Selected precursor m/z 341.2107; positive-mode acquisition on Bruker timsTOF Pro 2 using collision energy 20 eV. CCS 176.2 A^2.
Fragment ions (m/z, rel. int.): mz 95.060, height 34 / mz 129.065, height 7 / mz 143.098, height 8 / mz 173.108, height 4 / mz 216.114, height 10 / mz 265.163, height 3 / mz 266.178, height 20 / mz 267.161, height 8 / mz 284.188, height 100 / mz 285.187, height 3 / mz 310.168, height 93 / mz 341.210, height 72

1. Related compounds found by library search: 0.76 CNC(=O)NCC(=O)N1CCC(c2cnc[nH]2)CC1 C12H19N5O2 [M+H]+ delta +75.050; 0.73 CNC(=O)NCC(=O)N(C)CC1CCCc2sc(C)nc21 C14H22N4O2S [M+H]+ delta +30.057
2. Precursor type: [M+H]+
3. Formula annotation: C15H25FN6O2
4. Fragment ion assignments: 310.168 C14H21FN5O2+; 284.188 C13H23FN5O+; 95.060 C5H7N2+
5. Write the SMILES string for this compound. C(CNC(=O)NC)C(=O)NCC1CC(F)CN1Cc1ccnn1C
